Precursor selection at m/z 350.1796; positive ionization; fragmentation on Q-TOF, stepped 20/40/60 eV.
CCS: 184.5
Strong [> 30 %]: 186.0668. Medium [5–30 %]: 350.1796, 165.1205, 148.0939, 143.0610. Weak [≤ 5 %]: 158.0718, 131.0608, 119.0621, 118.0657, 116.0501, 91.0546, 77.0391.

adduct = [M+H]+
formula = C17H21F2N5O
fragments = 186.0668 C10H8N3O+, 165.1205 C7H15F2N2+, 148.0939 C7H12F2N+, 143.0610 C6H8FN2O+, 77.0391 C6H5+
diagnostic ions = 77.0391 = phenyl
smiles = O=C(Nc1ccn(-c2ccccc2)n1)NC1CCN(CC(F)F)CC1
name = 1-[1-(2,2-difluoroethyl)piperidin-4-yl]-3-(1-phenyl-1H-pyrazol-3-yl)urea
